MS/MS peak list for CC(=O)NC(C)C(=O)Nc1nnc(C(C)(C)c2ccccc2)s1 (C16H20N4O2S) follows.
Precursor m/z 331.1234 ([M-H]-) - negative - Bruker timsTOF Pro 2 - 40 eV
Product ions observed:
(289.112 0.10) C14H17N4OS- / (255.125 0.03) / (240.102 0.02) / (227.131 0.06) / (218.076 0.46) C11H12N3S- / (154.062 0.35) / (144.024 0.04) / (112.052 1.00) / (72.987 0.13)
CCS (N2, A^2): 188.5
